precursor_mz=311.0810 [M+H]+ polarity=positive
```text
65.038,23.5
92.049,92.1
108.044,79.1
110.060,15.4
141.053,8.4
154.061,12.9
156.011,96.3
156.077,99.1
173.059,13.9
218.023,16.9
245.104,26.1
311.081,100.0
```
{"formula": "C12H14N4O4S", "fragments": "218.023 C6H8N3O4S+, 156.077 C6H10N3O2+, 156.011 C6H6NO2S+, 154.061 C6H8N3O2+, 141.053 C5H7N3O2+, 92.049 C6H6N+", "groups": "methoxy, aniline nitrogen, sulfonamide, benzene ring, pyrimidine", "smiles": "COc1cc(NS(=O)(=O)c2ccc(N)cc2)nc(OC)n1", "name": "sulfadimethoxine", "instrument": "Orbitrap ID-X", "collision_energy": "merged NCE 20/30/60"}
